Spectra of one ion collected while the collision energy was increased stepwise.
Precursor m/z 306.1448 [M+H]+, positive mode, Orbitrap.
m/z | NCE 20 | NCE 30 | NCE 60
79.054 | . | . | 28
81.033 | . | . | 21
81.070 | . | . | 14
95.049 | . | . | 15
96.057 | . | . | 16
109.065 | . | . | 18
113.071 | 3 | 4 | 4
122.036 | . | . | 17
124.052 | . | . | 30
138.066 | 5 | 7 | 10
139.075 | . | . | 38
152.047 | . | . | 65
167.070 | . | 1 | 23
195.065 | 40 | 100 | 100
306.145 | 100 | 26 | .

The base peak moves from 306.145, C15H20N3O4+, at the lowest energy to 195.065, C10H11O4+, at the highest.
Q: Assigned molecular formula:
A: C15H19N3O4
Q: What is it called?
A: N-(1,3-dimethyl-1H-pyrazol-5-yl)-3,4,5-trimethoxybenzamide
Q: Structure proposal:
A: COc1cc(C(=O)Nc2cc(C)nn2C)cc(OC)c1OC
